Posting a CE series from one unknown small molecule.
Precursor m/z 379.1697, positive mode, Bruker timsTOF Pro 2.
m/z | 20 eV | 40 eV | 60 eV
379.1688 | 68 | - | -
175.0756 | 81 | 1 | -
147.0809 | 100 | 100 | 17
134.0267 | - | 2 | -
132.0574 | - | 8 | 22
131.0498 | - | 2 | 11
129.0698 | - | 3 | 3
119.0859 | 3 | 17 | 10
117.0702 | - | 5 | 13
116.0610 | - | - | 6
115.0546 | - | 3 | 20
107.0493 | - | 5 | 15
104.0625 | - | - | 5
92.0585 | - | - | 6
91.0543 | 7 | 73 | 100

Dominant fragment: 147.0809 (C10H11O+) at low energy, 91.0543 (C7H7+) at high energy.
ADDUCT	[M+H]+
FRAGMENTS	175.0756 C11H11O2+; 147.0809 C10H11O+; 132.0574 C9H8O+; 131.0498 C9H7O+; 119.0859 C9H11+; 117.0702 C9H9+; 115.0546 C9H7+; 107.0493 C7H7O+
FORMULA	C19H26N2O4S
NAME	N-[1-(cyclopropanesulfonyl)piperidin-4-yl]-1-(2-methoxyphenyl)cyclopropane-1-carboxamide
SMILES	c1(C2(C(=O)NC3CCN(S(=O)(=O)C4CC4)CC3)CC2)ccccc1OC
